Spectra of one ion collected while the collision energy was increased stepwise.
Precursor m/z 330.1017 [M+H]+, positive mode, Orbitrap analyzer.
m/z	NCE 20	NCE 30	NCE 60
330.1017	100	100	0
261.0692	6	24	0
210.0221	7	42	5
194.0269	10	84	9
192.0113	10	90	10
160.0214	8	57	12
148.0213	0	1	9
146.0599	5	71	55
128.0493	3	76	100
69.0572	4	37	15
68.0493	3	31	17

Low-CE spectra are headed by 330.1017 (C15H16N5O2S+); high-CE spectra are headed by 128.0493 (C9H6N+).
Fragments: 261.0692 C13H13N2O2S+; 194.0269 C9H8NO2S+; 192.0113 C9H6NO2S+; 128.0493 C9H6N+; 69.0572 C4H7N+; 68.0493 C4H6N+
Formula: C15H15N5O2S
Smiles: O=S(=O)(c1cccc2cccnc12)N1CCC(n2ccnn2)C1
